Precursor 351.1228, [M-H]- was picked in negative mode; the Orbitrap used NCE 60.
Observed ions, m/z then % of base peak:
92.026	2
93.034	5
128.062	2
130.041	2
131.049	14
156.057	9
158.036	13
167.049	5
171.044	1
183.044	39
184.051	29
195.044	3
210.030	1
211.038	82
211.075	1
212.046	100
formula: C21H20O5
groups: carboxylic acid; ketone; benzene ring; alkyne
smiles: C#CCOc1ccc(C(=O)c2ccc(OCCCCC(=O)O)cc2)cc1
name: 5-(4-(4-(Prop-2-yn-1-yloxy)benzoyl)phenoxy)pentanoic acid
